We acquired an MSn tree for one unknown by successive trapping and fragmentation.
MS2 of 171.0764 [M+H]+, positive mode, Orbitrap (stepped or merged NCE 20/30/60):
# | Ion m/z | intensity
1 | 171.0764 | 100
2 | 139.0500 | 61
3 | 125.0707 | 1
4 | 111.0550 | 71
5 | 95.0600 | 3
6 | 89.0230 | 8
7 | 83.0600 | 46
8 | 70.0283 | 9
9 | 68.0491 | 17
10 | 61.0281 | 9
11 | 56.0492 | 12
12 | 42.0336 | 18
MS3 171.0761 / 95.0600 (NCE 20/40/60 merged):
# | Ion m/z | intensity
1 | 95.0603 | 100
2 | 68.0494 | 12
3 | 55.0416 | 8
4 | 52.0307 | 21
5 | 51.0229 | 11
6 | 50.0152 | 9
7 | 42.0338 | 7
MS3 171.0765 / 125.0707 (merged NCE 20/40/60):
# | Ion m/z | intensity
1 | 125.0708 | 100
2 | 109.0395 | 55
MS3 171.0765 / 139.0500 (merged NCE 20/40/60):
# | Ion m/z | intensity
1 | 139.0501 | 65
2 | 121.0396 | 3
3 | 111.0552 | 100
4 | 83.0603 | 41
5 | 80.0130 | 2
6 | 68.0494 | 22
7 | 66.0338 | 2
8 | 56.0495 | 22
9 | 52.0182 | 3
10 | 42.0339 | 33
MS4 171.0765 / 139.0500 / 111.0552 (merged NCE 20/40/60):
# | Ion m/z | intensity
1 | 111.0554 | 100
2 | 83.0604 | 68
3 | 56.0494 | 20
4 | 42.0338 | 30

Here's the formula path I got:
C7H11N2O3+, minus C2H4O3 gives C5H7N2+
C7H11N2O3+, minus CH2O2 gives C6H9N2O+
C7H11N2O3+, minus CH4O gives C6H7N2O2+, minus CO gives C5H7N2O+
Proposed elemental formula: C7H10N2O3. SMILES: COC(C(=O)O)c1cnn(C)c1.
